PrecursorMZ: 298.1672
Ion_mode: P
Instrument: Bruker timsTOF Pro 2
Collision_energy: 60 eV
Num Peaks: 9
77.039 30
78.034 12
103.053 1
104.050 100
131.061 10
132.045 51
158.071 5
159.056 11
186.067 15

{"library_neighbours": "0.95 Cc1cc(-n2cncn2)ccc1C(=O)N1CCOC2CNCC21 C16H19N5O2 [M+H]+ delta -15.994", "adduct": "[M+H]+", "neutral_mass": "297.1590", "candidate_formulas": "C13H28FNOS2 (+1.0 ppm), C14H24N3O2P (-2.3 ppm), C16H19N5O (+3.2 ppm), C12H24FNO6 (+3.9 ppm), C11H25FN3O3P (-6.2 ppm); 19 CHNOPSFCl formulas within 10 ppm", "formula": "C16H19N5O", "fragments": "186.067 C10H8N3O+; 132.045 C8H6NO+; 104.050 C7H6N+; 78.034 C5H4N+; 77.039 C6H5+", "diagnostic_ions": "77.039 = phenyl", "rdbe": "10", "smiles": "Cc1cc(-n2cncn2)ccc1C(=O)N1CCC2CNCC21", "name": "1-{4-[(3aS,6aS)-octahydropyrrolo[2,3-c]pyrrole-1-carbonyl]-3-methylphenyl}-1H-1,2,4-triazole"}
